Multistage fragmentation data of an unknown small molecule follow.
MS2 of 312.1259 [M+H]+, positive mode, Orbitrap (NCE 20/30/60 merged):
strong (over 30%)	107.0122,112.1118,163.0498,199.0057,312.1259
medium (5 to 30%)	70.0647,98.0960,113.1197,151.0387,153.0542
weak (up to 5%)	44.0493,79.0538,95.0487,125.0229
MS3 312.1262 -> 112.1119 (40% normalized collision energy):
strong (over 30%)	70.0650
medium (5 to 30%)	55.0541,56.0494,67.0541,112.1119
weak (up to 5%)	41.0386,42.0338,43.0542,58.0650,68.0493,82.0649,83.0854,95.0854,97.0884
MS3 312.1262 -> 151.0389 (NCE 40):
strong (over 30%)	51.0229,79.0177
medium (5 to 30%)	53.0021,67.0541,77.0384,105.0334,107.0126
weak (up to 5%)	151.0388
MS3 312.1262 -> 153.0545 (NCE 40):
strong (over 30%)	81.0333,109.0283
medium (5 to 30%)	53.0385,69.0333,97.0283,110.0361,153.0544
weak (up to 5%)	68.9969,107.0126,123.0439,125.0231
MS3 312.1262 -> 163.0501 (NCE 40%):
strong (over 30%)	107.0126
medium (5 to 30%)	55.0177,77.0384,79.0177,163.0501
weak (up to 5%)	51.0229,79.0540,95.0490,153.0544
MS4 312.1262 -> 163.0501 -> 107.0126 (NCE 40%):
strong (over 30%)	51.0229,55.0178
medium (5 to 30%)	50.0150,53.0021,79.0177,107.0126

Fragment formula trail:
C15H22NO4S+ -(C8H8O4S)-> C7H14N+
Formula: C15H21NO4S
Smiles: CC1CC(C)CN(S(=O)(=O)c2ccc3c(c2)OCCO3)C1
Name: 1-(2,3-dihydro-1,4-benzodioxin-6-ylsulfonyl)-3,5-dimethylpiperidine
